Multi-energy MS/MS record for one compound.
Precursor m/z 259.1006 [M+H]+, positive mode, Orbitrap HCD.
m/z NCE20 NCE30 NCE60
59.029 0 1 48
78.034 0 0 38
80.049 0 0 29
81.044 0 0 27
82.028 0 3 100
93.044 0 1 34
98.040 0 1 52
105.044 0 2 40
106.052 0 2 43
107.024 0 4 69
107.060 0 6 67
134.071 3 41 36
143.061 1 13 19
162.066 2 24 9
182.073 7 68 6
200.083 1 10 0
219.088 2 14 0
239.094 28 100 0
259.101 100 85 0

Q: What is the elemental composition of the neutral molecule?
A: C10H12F2N4O2
Q: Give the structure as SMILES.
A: O=c1n(C)c(NCC(C)(F)F)c(C#N)c(=O)n1C
